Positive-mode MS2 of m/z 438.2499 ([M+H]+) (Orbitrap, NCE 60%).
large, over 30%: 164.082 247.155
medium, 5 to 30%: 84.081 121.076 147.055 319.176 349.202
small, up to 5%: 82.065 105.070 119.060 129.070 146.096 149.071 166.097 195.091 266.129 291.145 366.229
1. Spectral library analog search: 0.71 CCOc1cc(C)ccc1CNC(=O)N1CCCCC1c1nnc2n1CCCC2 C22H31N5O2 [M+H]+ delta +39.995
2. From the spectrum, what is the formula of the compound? C24H31N5O3
3. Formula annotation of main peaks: 319.176 C16H23N4O3+, 247.155 C13H19N4O+, 164.082 C8H10N3O+
4. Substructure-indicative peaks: 84.081 = tetrahydropyridinium (piperidine type)
5. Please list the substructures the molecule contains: amide; secondary amine; carbamate; benzene ring; pyridine; piperidine; piperazine
6. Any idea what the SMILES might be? C1CC(NC(=O)c2ccnc(N3CCNC(c4ccccc4)C3)c2)CCN1C(=O)OCC
7. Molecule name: ETHYL 4-[2-(3-PHENYLPIPERAZIN-1-YL)PYRIDINE-4-AMIDO]PIPERIDINE-1-CARBOXYLATE
